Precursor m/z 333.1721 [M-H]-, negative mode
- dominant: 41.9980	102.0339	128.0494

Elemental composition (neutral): C20H22N4O. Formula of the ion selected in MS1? C20H21N4O-. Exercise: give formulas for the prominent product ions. 41.9980 CNO-. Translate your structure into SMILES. N#Cc1ccc(CCC(=O)NCC2CCCN2c2ccccn2)cc1. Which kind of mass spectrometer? Orbitrap ID-X. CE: NCE 60.
